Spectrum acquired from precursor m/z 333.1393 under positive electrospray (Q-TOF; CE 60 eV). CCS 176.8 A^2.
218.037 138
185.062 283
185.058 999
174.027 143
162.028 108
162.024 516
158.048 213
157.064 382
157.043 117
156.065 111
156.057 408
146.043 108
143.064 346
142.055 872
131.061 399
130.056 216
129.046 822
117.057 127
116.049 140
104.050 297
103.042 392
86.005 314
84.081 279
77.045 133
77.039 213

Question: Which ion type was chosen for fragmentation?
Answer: [M+H]+
Question: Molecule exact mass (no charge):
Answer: 332.1307
Question: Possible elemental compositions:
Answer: C16H17F5N2 (+2.5 ppm), C16H20N4O2S (+4.0 ppm), C18H18F2N2O2 (-4.8 ppm), C15H22ClFN2O3 (+5.2 ppm), C11H18F2N8S (-6.9 ppm); 63 CHNOPSFCl formulas within 10 ppm
Question: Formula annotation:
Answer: C16H20N4O2S
Question: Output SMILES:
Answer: CSc1cnn(-c2ccccc2)c1NC(=O)N1CCC(O)CC1
Question: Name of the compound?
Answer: 4-hydroxy-N-[4-(methylsulfanyl)-1-phenyl-1H-pyrazol-5-yl]piperidine-1-carboxamide
